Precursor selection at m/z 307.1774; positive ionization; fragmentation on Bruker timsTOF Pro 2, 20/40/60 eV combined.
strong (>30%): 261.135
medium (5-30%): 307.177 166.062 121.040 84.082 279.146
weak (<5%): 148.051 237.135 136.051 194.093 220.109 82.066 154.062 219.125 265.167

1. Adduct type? [M+H]+
2. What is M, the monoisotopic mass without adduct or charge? 306.1692
3. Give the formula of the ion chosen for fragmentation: C15H23N4O3+
4. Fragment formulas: 279.146 C13H19N4O3+; 261.135 C13H17N4O2+; 237.135 C11H17N4O2+; 166.062 C7H8N3O2+; 148.051 C7H6N3O+; 136.051 C6H6N3O+; 121.040 C6H5N2O+; 84.082 C5H10N+
5. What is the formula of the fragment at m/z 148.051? C7H6N3O+
6. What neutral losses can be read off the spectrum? C2H4 (ethylene) to 279.146, C2H6O (ethanol) to 261.135
7. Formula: C15H22N4O3
8. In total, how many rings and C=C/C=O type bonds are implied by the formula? 7
9. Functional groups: ester; amide; aniline nitrogen; pyrrolidine; pyrimidine
10. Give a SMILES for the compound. C(C)OC(=O)c1cnc(NCC2CCN(C(C)=O)C2)nc1C
